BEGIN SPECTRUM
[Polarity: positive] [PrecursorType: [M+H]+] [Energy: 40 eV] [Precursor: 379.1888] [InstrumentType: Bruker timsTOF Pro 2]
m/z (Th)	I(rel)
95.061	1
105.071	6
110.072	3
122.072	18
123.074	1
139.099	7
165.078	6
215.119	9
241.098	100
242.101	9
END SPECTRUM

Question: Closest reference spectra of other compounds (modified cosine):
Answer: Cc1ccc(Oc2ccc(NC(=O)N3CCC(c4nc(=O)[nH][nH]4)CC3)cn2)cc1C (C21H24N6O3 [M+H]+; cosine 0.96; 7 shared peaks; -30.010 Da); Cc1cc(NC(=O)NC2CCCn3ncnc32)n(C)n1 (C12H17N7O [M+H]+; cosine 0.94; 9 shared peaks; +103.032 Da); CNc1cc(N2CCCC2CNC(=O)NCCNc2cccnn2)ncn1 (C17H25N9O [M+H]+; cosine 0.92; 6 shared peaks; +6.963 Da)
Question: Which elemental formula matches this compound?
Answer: C20H22N6O2
Question: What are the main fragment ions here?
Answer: 241.098 C14H13N2O2+, 215.119 C13H15N2O+, 122.072 C6H8N3+
Question: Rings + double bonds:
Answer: 13
Question: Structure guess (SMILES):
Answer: Cc1cccc(Oc2ccc(NC(=O)N3CCC(c4nnc[nH]4)C3)cn2)c1C
